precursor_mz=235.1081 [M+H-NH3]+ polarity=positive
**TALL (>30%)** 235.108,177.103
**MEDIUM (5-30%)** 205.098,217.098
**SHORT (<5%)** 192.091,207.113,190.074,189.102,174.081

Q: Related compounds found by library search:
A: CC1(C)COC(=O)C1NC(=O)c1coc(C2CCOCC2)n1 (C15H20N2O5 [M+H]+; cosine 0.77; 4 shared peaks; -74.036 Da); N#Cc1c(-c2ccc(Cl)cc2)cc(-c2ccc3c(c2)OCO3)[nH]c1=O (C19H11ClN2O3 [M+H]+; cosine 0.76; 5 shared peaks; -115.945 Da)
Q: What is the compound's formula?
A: C12H17N3O3
Q: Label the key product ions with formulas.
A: 217.098 C12H13N2O2+, 205.098 C11H13N2O2+, 192.091 C10H12N2O2+, 177.103 C10H13N2O+
Q: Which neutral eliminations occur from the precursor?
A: H2O (water) to 217.098; CH2O (formaldehyde) to 205.098
Q: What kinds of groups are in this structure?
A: amide, methoxy, pyridine
Q: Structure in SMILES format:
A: COc1ncc(NCC2(C)COC2)cc1C(N)=O
Q: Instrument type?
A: Bruker timsTOF Pro 2
Q: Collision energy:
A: 20 eV
Q: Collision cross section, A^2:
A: 147.8
